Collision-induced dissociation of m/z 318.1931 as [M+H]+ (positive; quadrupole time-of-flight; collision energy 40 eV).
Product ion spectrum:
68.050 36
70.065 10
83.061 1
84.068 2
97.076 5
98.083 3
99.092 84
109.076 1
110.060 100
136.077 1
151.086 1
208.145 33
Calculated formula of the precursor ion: C16H24N5O2+. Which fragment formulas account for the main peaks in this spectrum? 208.145 C11H18N3O+, 110.060 C6H8NO+, 99.092 C5H11N2+, 98.083 C5H10N2+, 97.076 C5H9N2+, 70.065 C4H8N+, 68.050 C4H6N+. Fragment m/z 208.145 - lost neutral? C5H6N2O. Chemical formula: C16H23N5O2. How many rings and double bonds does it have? 8. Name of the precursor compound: 1-[(5-cyclopropyl-1,3,4-oxadiazol-2-yl)methyl]-4-[(3,5-dimethyl-1,2-oxazol-4-yl)methyl]piperazine. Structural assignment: Cc1noc(C)c1CN1CCN(Cc2nnc(C3CC3)o2)CC1.
